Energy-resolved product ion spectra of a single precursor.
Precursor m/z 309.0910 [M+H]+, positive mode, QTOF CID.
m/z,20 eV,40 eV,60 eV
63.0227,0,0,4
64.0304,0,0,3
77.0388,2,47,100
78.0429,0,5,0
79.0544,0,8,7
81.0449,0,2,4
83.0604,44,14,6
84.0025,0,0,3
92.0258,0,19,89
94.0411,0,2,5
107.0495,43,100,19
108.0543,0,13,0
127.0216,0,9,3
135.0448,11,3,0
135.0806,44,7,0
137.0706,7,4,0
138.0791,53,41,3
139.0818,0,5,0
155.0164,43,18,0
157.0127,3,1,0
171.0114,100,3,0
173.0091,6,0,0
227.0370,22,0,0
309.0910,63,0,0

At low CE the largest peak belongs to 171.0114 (C7H7O3S+); by high CE, 77.0388 (C6H5+) is largest.
Main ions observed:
171.0114 C7H7O3S+; 155.0164 C7H7O2S+; 138.0791 C7H10N2O+; 107.0495 C7H7O+; 92.0258 C6H4O+; 83.0604 C4H7N2+; 77.0388 C6H5+
So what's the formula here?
C14H16N2O4S
Annotated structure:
COc1cccc(S(=O)(=O)C(C)c2nc(C3CC3)no2)c1
